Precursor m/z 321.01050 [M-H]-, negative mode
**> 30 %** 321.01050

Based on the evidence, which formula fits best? C14H11ClN2O3S. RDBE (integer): 10. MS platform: Orbitrap ID-X. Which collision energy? NCE 20%.
